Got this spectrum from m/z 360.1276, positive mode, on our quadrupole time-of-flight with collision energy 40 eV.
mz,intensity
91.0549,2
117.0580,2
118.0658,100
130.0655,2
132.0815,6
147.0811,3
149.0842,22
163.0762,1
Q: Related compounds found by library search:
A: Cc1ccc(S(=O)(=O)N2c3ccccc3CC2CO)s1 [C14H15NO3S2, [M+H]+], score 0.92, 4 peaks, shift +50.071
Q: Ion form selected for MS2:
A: [M+H]+
Q: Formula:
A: C19H21NO4S
Q: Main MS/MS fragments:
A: 149.0842 C9H11NO+; 132.0815 C9H10N+; 118.0658 C8H8N+
Q: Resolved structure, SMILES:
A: CC1(C)Cc2cc(S(=O)(=O)N3CC(CO)c4ccccc43)ccc2O1
